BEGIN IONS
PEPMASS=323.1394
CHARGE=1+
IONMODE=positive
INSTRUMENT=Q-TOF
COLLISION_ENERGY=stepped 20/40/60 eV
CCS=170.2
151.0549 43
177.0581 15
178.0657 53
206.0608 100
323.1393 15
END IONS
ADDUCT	[M+H]+
PRECURSOR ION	C19H19N2O3+
FRAGMENTS	206.0608 C14H8NO+; 178.0657 C13H8N+; 177.0581 C13H7N+; 151.0549 C12H7+
FORMULA	C19H18N2O3
SMILES	c1cccc(-c2ccccc2C(=O)NCC2COCCO2)c1C#N
